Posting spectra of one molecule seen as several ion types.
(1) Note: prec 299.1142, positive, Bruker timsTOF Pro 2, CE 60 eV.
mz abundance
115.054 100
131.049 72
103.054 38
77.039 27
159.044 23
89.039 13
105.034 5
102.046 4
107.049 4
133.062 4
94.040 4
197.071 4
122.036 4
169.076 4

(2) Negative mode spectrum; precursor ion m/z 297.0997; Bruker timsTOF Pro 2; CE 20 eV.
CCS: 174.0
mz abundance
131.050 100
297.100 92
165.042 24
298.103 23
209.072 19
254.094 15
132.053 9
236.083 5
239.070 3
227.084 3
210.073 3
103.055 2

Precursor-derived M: 298.1069 from 299.1142 as [M+H]+; 298.1070 from 297.0997 as [M-H]-.
Empirical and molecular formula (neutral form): C15H14N4O3. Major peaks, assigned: from the [M+H]+ precursor, 159.044 C10H7O2+; 131.049 C9H7O+; 115.054 C9H7+; 103.054 C8H7+; 77.039 C6H5+. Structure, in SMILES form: NC(=O)Cn1cc(NC(=O)C2=Cc3ccccc3OC2)cn1.
